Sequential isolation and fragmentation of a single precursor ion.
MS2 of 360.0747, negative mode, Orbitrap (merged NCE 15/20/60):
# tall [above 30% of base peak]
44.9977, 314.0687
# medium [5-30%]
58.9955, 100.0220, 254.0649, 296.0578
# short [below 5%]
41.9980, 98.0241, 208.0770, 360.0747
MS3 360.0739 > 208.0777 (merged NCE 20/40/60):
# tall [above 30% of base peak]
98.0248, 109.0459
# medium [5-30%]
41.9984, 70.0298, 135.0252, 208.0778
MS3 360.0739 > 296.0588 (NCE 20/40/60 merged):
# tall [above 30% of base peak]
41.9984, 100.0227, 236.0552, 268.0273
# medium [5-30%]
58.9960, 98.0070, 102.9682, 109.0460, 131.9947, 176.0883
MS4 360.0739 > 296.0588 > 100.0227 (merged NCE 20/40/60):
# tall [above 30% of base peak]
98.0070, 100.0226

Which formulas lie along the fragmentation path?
C15H19FNO4S2- -(C4H8O2S2)-> C11H11FNO2-
C15H19FNO4S2- -(CH4O3)-> C14H15FNOS2- -(C10H9FOS)-> C4H6NS-
Which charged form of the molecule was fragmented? [M+HCOO]-. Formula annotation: C14H18FNO2S2. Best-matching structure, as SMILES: O=C(Cc1ccc(F)cc1)NCC1(O)CSCCSC1.
